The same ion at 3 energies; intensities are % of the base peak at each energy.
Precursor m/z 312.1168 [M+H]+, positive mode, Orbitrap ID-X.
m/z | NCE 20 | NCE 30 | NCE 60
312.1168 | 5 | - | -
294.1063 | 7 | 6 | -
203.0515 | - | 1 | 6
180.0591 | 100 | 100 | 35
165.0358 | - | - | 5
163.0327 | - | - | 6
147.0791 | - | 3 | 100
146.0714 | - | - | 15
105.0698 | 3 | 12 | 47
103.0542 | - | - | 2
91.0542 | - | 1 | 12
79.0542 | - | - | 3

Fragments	180.0591 C8H10N3S+, 105.0698 C8H9+, 91.0542 C7H7+
Formula	C17H17N3OS
Name	N-[2-METHYL-5-(1H-PYRAZOL-5-YL)THIOPHEN-3-YL]-3-PHENYLPROPANAMIDE
Smiles	Cc1sc(-c2ccn[nH]2)cc1NC(=O)CCc1ccccc1
